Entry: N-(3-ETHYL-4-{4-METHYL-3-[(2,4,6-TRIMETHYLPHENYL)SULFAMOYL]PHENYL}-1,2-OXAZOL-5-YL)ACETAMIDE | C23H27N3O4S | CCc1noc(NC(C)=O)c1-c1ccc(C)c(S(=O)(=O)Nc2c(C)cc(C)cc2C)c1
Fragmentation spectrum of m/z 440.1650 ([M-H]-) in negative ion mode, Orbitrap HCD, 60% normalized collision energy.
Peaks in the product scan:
TALL (>30%)	41.9982, 116.0504, 157.0897, 158.0975, 171.0565, 180.0126, 187.0642, 200.0958
